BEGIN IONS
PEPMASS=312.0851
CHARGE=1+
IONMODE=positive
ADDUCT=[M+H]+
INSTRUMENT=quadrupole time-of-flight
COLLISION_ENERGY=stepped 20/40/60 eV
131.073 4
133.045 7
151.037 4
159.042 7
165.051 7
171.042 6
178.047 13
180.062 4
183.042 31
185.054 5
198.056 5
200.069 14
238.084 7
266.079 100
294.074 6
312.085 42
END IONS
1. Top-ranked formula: C15H12F3NO3
2. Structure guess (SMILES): O=C(O)C1(C(=O)NCC#Cc2ccc(C(F)(F)F)cc2)CC1
